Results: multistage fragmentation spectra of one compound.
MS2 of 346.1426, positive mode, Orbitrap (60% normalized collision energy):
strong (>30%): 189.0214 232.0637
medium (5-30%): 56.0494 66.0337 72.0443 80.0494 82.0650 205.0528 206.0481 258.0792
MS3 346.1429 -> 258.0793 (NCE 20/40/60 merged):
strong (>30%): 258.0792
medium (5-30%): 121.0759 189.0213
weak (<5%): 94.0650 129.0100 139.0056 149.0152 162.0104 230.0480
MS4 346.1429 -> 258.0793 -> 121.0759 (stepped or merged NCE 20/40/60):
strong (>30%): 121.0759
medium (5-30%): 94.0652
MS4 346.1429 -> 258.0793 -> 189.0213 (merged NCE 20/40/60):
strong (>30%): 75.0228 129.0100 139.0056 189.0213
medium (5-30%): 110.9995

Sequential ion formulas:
C17H21ClN5O+ -(C3H8N2O)-> C14H13ClN3+ -(C7H4ClN)-> C7H9N2+
C17H21ClN5O+ -(C3H8N2O)-> C14H13ClN3+ -(C4H7N)-> C10H6ClN2+
{"adduct": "[M+H]+", "formula": "C17H20ClN5O", "smiles": "CNC(=O)CN1CCN(c2ccc(-c3ccccc3Cl)nn2)CC1"}
